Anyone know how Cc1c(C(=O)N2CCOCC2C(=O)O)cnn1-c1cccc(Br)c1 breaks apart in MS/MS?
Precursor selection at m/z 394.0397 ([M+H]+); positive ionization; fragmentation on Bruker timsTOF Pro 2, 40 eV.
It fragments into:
strong (>30%): 262.9817 [C11H8BrN2O+]
medium (5-30%): 184.0638 [C11H8N2O+] 195.9762 237.0025 [C10H10BrN2+] 280.9926 394.0394 [C16H17BrN3O4+]
weak (<5%): 86.0611 [C4H8NO+] 130.0505 [C5H8NO3+] 156.0690 [C10H8N2+]
CCS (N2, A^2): 187.9
